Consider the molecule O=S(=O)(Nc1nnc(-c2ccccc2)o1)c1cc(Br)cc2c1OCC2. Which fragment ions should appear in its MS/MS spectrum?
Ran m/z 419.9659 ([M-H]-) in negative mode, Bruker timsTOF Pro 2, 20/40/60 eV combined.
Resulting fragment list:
strong (>30%): 78.919 196.961 260.923 300.931 419.966
medium (5-30%): 159.044
weak (<5%): 103.969
